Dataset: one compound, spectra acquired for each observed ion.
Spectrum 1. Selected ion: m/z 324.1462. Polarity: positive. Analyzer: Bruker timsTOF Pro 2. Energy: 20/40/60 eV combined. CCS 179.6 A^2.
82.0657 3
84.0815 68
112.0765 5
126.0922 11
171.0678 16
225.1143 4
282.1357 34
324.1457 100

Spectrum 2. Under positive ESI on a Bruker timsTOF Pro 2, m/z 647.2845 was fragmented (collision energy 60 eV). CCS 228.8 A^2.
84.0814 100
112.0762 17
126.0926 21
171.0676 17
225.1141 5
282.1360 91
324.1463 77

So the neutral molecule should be 323.1389 from 324.1462 as [M+H]+, 323.1386 from 647.2845 as [2M+H]+.
formula: C17H17N5O2
fragments: from the [M+H]+ precursor, 282.1357 C15H16N5O+; 171.0678 C9H7N4+; 126.0922 C7H12NO+; 112.0765 C6H10NO+; 84.0815 C5H10N+
name: 1-{3-methyl-3-[3-(quinoxalin-6-yl)-1,2,4-oxadiazol-5-yl]pyrrolidin-1-yl}ethan-1-one
smiles: CC(=O)N1CCC(C)(c2nc(-c3ccc4nccnc4c3)no2)C1
